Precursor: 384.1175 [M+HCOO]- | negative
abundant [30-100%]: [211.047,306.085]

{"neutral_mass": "339.1195", "formula": "C16H16F3N3O2", "fragments": "306.085 C15H11F3N3O-; 211.047 C10H6F3N2-", "groups": "amide; methoxy; benzene ring; pyridine; pyrrolidine; trifluoromethyl", "smiles": "COC1CC(C(N)=O)N(c2ccnc3cc(C(F)(F)F)ccc23)C1", "instrument": "Bruker timsTOF Pro 2", "collision_energy": "40 eV", "ccs": "185.1"}
